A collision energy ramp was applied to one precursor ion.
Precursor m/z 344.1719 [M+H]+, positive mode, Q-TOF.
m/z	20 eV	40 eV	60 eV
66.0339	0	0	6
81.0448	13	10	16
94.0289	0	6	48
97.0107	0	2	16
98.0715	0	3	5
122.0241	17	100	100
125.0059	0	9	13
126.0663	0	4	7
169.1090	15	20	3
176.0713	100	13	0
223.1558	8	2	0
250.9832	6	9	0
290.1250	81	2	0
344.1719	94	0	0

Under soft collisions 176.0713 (C10H10NO2+) leads; under hard collisions 122.0241 (C6H4NO2+) leads.
Propose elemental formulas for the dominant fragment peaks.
290.1250 C13H16N5O3+; 176.0713 C10H10NO2+; 169.1090 C7H13N4O+; 122.0241 C6H4NO2+; 94.0289 C5H4NO+; 81.0448 C4H5N2+
Molecular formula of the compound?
C17H21N5O3
Structural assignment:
Cc1n[nH]c(C2CN(C(=O)c3ccc(OCC4CC4)nc3)CCO2)n1
